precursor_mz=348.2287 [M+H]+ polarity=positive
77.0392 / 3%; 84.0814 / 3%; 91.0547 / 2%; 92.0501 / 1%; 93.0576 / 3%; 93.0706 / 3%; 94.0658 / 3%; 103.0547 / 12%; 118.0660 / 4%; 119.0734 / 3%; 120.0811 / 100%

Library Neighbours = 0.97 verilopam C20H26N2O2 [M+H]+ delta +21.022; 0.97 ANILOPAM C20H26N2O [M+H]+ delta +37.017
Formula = C19H29N3O3
Fragments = 120.0811 C8H10N+, 118.0660 C8H8N+, 103.0547 C8H7+, 93.0576 C6H7N+, 77.0392 C6H5+
Smiles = CCOC1CCN(C(=O)NC(C)c2ccc(NC(=O)CC)cc2)CC1
Instrument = Bruker timsTOF Pro 2
Collision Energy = 60 eV
Ccs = 195.1
